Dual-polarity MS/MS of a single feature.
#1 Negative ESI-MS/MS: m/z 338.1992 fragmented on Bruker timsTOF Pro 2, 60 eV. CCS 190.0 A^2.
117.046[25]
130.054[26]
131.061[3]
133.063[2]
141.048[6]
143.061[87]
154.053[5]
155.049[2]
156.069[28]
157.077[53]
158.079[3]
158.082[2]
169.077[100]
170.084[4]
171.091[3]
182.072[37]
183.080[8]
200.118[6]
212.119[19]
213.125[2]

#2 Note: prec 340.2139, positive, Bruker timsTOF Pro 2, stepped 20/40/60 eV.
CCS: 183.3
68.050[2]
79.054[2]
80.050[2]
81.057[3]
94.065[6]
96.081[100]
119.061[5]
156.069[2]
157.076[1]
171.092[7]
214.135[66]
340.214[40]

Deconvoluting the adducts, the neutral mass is 339.2065 from 338.1992 as [M-H]-; 339.2066 from 340.2139 as [M+H]+.
Formula	C19H25N5O
Fragments	from the [M+H]+ precursor, 214.135 C13H16N3+; 171.092 C11H11N2+; 119.061 C7H7N2+; 96.081 C6H10N+; 94.065 C6H8N+
Smiles	CCCCc1noc(CN2CCC(c3nc4ccccc4[nH]3)CC2)n1
Name	2-{1-[(3-butyl-1,2,4-oxadiazol-5-yl)methyl]piperidin-4-yl}-1H-1,3-benzodiazole
